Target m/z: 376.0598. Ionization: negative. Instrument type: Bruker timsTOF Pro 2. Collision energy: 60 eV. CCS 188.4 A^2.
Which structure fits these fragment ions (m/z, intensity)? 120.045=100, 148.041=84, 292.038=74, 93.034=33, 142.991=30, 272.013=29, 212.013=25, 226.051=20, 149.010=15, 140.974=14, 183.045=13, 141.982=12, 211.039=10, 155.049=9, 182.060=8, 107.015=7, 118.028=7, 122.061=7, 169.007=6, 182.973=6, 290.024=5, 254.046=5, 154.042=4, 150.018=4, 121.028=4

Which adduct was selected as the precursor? [M-H]-. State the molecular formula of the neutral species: C18H16ClNO6. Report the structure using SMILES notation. O=C(O)COc1cccc(CNC(=O)c2cc(Cl)c3c(c2)OCCO3)c1.
